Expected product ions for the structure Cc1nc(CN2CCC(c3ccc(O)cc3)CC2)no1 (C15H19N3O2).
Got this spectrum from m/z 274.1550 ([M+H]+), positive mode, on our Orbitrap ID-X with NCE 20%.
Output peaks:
dominant [over 30%] at m/z 190.123.
intermediate [5 to 30%] at m/z 274.155 / 70.065.
minor [up to 5%] at m/z 215.118 / 95.060 / 44.049.
